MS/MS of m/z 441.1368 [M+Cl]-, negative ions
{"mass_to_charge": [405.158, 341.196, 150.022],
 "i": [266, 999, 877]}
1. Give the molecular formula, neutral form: C19H26N4O4S
2. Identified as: 1-methyl-N-{4-[(4-morpholinylsulfonyl)methyl]phenyl}-3-propyl-1H-pyrazole-5-carboxamide
3. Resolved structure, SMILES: CCCc1cc(C(=O)Nc2ccc(CS(=O)(=O)N3CCOCC3)cc2)n(C)n1
4. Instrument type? Orbitrap ID-X
5. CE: NCE 15%
